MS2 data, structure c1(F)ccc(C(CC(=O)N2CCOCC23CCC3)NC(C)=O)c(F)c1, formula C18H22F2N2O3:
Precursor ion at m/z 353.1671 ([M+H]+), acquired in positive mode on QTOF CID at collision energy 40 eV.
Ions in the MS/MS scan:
Small (<5%): m/z 210.0732 [C11H10F2NO+]
Medium (5-30%): m/z 128.1074 [C7H14NO+] / 139.0359 [C8H5F2+] / 184.0576 [C9H8F2NO+]
Large (>30%): m/z 142.0469 [C7H6F2N+] / 167.0311 [C9H5F2O+]
CCS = 181.9
